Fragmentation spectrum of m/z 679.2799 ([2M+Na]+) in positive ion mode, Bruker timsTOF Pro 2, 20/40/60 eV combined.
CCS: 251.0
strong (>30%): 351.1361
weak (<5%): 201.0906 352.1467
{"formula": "C15H24N2O4S", "smiles": "COC1CC(CO)N(Cc2cccc(S(=O)(=O)N(C)C)c2)C1"}
